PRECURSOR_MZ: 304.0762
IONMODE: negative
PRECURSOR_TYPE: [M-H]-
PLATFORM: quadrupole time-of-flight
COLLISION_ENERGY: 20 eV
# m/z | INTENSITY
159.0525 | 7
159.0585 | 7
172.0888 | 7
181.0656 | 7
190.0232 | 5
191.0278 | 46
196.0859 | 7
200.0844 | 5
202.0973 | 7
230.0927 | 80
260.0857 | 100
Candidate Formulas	C14H15N3O3S (+0.2 ppm), C14H13ClFN5 (-2.9 ppm), C11H14ClF2N5O (-6.6 ppm); 53 CHNOPSFCl formulas within 10 ppm
Formula	C14H15N3O3S
Fragments	260.0857 C13H14N3OS-, 191.0278 C9H7N2OS-, 172.0888 C10H10N3-
Rdbe	9
Smiles	O=C(O)CSc1nc2ccccc2nc1N1CCOCC1
Name	2-{[3-(morpholin-4-yl)quinoxalin-2-yl]sulfanyl}acetic acid
